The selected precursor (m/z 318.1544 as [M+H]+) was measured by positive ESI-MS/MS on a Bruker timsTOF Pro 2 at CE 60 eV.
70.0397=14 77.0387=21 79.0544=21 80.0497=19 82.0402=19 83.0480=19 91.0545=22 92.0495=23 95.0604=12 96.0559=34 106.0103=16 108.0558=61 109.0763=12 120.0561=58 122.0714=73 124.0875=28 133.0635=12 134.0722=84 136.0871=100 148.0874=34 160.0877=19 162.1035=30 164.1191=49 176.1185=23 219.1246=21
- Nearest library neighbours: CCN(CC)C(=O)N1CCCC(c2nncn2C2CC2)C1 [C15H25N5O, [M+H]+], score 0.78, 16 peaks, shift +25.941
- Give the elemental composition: C13H18F3N5O
- Structure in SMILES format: O=C(NCC(F)(F)F)N1CCCC(c2nncn2C2CC2)C1
